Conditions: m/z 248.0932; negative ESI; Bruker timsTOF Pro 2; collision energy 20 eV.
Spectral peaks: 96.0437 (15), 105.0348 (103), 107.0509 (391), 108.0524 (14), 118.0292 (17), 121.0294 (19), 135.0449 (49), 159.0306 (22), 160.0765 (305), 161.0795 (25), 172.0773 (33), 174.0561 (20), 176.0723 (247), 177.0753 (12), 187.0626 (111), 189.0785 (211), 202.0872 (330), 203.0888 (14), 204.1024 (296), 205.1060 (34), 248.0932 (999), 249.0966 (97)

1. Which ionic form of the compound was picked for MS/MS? [M-H]-
2. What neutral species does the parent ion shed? CO2 (carbon dioxide) to 204.1024; CH2O2 (formic acid (or H2O + CO)) to 202.0872
3. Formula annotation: C13H15NO4
4. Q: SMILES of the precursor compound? COc1ccc(C(=O)N2CCCC2C(=O)O)cc1
